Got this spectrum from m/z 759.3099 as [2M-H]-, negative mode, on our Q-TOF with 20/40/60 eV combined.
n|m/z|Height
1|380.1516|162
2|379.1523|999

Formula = C19H20N6O3
Smiles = Cc1c(C(=O)NCc2ccc(OCC3CC3)nc2)cnn1-c1ccc(=O)[nH]n1
